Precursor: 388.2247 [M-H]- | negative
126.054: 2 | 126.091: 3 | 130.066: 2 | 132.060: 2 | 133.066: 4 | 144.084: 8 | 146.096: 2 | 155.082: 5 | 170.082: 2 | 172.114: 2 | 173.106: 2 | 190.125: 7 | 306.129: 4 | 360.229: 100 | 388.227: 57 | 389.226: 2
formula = C21H31N3O4
fragments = 360.229 C20H30N3O3-, 190.125 C12H16NO-, 155.082 C7H11N2O2-, 144.084 C10H10N-, 133.066 C9H9O-
smiles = CN(CC1OCCN(C)C1c1ccccc1)C1CCCCN(CC(=O)O)C1=O
name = 2-{3-[methyl({[(2S,3S)-4-methyl-3-phenylmorpholin-2-yl]methyl})amino]-2-oxoazepan-1-yl}acetic acid
instrument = Bruker timsTOF Pro 2
collision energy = 40 eV
ccs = 195.9
